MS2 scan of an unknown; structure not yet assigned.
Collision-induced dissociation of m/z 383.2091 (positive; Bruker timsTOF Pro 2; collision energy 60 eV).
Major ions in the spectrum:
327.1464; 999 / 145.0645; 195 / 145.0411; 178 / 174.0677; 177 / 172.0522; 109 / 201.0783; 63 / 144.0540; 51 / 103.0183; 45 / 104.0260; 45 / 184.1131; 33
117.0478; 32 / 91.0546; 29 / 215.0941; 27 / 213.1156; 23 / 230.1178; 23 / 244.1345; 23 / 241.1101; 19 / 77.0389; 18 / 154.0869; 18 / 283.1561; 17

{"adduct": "[M+H]+", "formula": "C21H26N4O3", "smiles": "CC(C)(C)OC(=O)C12CCCC1CN(C(=O)c1ccc(-n3cnnc3)cc1)C2", "name": "tert-butyl (3aS,6aR)-2-[4-(4H-1,2,4-triazol-4-yl)benzoyl]-octahydrocyclopenta[c]pyrrole-3a-carboxylate"}
